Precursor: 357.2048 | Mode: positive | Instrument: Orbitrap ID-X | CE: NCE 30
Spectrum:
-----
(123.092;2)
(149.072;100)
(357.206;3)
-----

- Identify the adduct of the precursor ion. [M+H]+
- what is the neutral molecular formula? C18H24N6O2
- Top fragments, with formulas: 149.072 C8H9N2O+
- Equivalents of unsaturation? 10
- Can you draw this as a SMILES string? CN(C)c1ncccc1C(=O)NCC1CCC(c2nc(C3CC3)n[nH]2)O1
- Known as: N-{[(2R,5S)-5-(3-cyclopropyl-1H-1,2,4-triazol-5-yl)oxolan-2-yl]methyl}-2-(dimethylamino)pyridine-3-carboxamide
